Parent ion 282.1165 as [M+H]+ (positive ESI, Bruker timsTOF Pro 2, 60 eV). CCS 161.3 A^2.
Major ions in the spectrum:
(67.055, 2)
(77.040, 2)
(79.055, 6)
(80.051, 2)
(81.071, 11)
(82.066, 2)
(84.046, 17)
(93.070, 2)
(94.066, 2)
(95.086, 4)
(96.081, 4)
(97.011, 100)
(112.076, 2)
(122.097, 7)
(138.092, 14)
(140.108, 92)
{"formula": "C14H19NO3S", "smiles": "O=C(O)CCC1CCCCN1C(=O)Cc1ccsc1"}
